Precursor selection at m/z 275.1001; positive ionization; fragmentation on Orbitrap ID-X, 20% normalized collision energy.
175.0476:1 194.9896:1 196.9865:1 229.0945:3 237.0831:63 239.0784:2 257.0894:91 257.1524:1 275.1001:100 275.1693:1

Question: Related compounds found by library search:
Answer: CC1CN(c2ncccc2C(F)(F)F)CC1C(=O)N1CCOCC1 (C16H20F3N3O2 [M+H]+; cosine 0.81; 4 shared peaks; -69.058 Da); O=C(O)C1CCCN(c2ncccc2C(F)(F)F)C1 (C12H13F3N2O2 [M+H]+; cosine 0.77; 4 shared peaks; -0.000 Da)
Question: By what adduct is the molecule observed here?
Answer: [M+H]+
Question: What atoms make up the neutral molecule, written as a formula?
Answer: C12H13F3N2O2
Question: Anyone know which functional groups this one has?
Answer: carboxylic acid; pyridine; pyrrolidine; trifluoromethyl
Question: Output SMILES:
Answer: CC1CN(c2ncccc2C(F)(F)F)CC1C(=O)O
